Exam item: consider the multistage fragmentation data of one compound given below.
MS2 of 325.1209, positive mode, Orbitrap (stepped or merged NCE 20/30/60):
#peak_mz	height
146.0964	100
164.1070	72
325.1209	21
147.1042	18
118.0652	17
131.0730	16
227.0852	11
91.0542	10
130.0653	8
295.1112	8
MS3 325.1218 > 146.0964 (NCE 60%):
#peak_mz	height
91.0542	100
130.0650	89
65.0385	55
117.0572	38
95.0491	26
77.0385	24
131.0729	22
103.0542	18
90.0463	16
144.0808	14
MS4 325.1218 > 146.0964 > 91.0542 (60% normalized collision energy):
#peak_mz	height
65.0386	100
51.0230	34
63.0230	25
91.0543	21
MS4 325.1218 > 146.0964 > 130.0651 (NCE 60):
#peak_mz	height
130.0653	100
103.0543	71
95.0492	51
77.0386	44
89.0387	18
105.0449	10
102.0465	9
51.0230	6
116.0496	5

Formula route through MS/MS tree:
C15H21N2O4S+ -(C5H9NO4S)-> C10H12N+ -(C3H5N)-> C7H7+
C15H21N2O4S+ -(C5H9NO4S)-> C10H12N+ -(CH4)-> C9H8N+
{"adduct": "[M+H]+", "formula": "C15H20N2O4S", "smiles": "CN1CCCc2ccc(S(=O)(=O)NC(=O)C3(C)COC3)cc21"}
